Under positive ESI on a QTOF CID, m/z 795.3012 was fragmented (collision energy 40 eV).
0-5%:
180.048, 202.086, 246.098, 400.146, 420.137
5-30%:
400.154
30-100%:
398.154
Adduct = [2M+H]+
Formula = C21H23N3O3S
Fragments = 202.086 C12H12NO2+
Smiles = Cc1nc(CC2CC2)sc1C(=O)N1CCc2c(cccc2N2CCOC2=O)C1
